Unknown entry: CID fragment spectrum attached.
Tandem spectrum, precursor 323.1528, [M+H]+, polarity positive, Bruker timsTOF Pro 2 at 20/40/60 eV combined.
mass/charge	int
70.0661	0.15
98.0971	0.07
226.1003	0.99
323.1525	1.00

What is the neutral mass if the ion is [M+H]+? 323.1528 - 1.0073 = 322.1455 Da.
Only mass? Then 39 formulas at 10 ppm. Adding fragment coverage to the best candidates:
C17H23ClN2O2 +2.2 ppm, 100%
C13H16F2N8 -3.3 ppm, 100%
C12H24Cl2N6 +4.9 ppm, 100%
While C17H23ClN2O2 and C13H16F2N8 explain an equal share of the peaks, the assignment goes to C17H23ClN2O2 (+2.2 ppm, RDBE 7).
Here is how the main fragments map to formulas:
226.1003 C12H17ClNO+, loss of C5H7NO
98.0971 C6H12N+, loss of C11H12ClNO2
70.0661 C4H8N+, loss of C13H16ClNO2; pyrrolinium (proline/pyrrolidine immonium)
Top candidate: 3-[(2-chlorophenoxy)methyl]-1-(pyrrolidine-2-carbonyl)piperidine, C17H23ClN2O2, SMILES O=C(C1CCCN1)N1CCCC(COc2ccccc2Cl)C1
